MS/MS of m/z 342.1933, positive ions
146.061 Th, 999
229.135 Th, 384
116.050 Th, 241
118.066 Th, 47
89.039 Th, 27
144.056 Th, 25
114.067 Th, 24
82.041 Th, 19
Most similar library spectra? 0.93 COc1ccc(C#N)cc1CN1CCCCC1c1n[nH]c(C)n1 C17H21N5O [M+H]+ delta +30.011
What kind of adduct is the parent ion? [M+H]+
Possible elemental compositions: C18H23N5O2 (+2.5 ppm), C15H27N5O2S (-7.4 ppm), C13H21F2N9 (-8.1 ppm); 32 CHNOPSFCl formulas within 10 ppm
Write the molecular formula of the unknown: C18H23N5O2
Determine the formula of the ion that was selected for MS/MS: C18H24N5O2+
Major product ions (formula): 229.135 C14H17N2O+, 146.061 C9H8NO+, 118.066 C8H8N+, 116.050 C8H6N+
Inferred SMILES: COCc1n[nH]c(C2CCCCN2Cc2cc(C#N)ccc2OC)n1
Which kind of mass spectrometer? Bruker timsTOF Pro 2
Energy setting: 40 eV
CCS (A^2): 180.3
